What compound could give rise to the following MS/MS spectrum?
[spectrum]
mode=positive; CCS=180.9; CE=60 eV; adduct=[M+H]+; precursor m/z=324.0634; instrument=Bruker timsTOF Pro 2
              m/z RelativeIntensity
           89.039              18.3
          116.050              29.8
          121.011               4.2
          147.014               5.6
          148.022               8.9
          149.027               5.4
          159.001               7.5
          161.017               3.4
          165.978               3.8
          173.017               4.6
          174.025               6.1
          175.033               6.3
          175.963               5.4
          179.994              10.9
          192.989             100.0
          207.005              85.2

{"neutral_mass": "323.0551", "precursor_ion": "C17H14N3S2+", "fragments": "207.005 C9H7N2S2+, 192.989 C8H5N2S2+, 175.033 C9H7N2S+, 174.025 C9H6N2S+, 159.001 C8H3N2S+, 148.022 C8H6NS+, 116.050 C8H6N+, 89.039 C7H5+", "formula": "C17H13N3S2", "rdbe": "13", "groups": "nitrile, thioether, benzene ring, thiophene, pyrimidine", "smiles": "N#Cc1ccc(CSc2ncnc3sc4c(c23)CCC4)cc1"}
